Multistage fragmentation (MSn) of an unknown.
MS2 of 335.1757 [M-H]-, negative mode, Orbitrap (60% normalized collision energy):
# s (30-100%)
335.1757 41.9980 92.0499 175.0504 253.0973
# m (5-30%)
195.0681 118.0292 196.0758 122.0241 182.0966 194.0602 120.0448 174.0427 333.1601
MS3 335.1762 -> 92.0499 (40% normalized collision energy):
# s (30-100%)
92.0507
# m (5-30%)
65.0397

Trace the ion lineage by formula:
C21H23N2O2- -(C15H17NO2)-> C6H6N-
FORMULA: C21H24N2O2
SMILES: CN(C(=O)c1cccc(NC(=O)c2ccccc2)c1)C1CCCCC1
